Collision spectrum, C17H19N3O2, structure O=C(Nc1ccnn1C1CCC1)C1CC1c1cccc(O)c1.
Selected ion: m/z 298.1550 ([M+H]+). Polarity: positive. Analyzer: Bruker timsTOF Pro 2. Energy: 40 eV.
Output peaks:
84.0561 68 C3H6N3+
96.0560 27 C4H6N3+
105.0703 50 C8H9+
115.0546 24 C9H7+
133.0650 100 C9H9O+
138.1030 29 C7H12N3+
143.0496 17 C10H7O+
161.0601 18 C10H9O2+
